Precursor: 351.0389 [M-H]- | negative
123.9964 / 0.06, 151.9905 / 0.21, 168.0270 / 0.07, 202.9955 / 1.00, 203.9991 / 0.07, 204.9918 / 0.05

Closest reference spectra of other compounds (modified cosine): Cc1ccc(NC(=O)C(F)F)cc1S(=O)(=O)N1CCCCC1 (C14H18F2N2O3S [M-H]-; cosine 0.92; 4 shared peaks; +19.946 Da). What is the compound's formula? C13H15ClF2N2O3S. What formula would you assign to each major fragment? 168.0270 C8H4F2NO-, 151.9905 C7H3ClNO-, 123.9964 C6H3ClN-. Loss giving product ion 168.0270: C5H10ClNO2S. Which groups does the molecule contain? amide; sulfonamide; benzene ring; piperidine; aryl chloride. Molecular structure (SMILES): O=C(Nc1ccc(Cl)c(S(=O)(=O)N2CCCCC2)c1)C(F)F. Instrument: Bruker timsTOF Pro 2. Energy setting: 60 eV. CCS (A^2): 173.0.
